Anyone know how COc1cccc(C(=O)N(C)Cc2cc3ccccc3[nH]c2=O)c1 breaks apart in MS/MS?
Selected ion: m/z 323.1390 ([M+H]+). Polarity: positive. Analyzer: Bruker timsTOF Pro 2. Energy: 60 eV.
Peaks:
mz,intensity
130.066,100
77.039,26
103.055,23
158.061,19
107.050,19
92.026,18
115.055,13
128.050,11
135.045,8
156.045,3
132.045,3
